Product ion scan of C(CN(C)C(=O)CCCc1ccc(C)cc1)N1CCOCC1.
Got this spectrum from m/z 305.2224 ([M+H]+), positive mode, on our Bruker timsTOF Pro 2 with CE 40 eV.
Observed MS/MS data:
105.0702 13%; 112.0760 16%; 119.0859 14%; 143.0863 5%; 161.0967 3%; 218.1546 100%
Ion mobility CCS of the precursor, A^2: 171.0
